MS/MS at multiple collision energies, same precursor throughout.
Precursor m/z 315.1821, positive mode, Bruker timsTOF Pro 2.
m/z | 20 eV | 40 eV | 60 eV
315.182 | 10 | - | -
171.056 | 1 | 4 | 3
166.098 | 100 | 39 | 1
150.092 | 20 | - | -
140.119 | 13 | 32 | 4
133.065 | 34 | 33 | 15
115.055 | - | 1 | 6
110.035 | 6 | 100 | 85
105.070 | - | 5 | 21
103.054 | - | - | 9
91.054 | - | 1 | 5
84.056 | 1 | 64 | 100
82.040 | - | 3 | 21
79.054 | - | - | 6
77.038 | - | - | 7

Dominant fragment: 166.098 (C8H12N3O+) at low energy, 84.056 (C3H6N3+) at high energy.
{"adduct": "[M+H]+", "fragments": "166.098 C8H12N3O+, 150.092 C9H12NO+, 140.119 C7H14N3+, 133.065 C9H9O+, 110.035 C4H4N3O+, 105.070 C8H9+, 84.056 C3H6N3+, 82.040 C3H4N3+", "formula": "C17H22N4O2", "smiles": "CCCCn1nccc1NC(=O)NC1c2ccccc2CC1O"}
